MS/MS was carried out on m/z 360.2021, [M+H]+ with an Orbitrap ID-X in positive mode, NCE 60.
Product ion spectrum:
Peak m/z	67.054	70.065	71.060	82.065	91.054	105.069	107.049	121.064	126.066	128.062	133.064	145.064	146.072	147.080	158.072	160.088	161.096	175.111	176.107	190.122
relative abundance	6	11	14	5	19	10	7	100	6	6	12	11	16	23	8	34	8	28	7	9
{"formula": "C18H25N5O3", "smiles": "COc1cccc(C2CCN(C(=O)NCc3nc(N(C)C)no3)CC2)c1"}
